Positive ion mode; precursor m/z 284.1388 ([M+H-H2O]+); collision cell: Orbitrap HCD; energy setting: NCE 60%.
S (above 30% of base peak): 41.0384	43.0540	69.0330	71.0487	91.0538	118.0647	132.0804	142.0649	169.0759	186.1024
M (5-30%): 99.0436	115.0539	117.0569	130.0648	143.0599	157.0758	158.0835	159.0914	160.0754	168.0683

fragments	186.1024 C11H12N3+, 169.0759 C11H9N2+, 118.0647 C8H8N+
diagnostic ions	91.0538 = benzyl/tropylium
formula	C16H19N3O3
groups	amide; alcohol; benzene ring; pyrazole
smiles	O=C(NCC(O)c1ccc(-n2cccn2)cc1)C1CCOC1
